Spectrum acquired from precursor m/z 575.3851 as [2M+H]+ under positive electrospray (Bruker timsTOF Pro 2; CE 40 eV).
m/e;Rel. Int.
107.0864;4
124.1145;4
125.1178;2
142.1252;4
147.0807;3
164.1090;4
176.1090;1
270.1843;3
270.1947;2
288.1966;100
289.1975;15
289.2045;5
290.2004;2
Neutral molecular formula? C18H25NO2
What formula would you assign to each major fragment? 288.1966 C18H26NO2+; 164.1090 C10H14NO+; 142.1252 C8H16NO+; 124.1145 C8H14N+; 107.0864 C8H11+
Structural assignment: C1(O)CCN(C(=O)CCc2ccc(C)cc2)C12CCCC2
